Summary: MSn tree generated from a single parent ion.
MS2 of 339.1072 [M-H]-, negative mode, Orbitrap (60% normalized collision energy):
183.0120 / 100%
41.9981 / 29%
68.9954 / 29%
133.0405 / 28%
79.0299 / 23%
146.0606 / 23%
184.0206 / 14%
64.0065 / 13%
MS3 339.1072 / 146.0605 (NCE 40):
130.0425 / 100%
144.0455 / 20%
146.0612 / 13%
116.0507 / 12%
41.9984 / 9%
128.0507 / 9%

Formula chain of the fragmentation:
C15H14F3N4O2-, minus C6H6F3N3O gives C9H8NO-
1. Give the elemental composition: C15H15F3N4O2
2. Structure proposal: O=C(Nc1cnn(CC(F)(F)F)c1)NC1c2ccccc2CC1O
